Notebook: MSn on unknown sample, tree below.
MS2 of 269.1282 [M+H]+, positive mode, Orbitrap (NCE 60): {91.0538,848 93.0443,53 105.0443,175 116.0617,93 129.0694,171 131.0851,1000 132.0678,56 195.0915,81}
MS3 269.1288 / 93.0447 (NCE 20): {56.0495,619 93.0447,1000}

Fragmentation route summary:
C16H17N2O2+, minus C11H12O2 gives C5H5N2+
Which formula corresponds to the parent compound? C16H16N2O2. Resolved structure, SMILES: O=C(O)c1cccc(N2CCC(c3ccccc3)C2)n1.
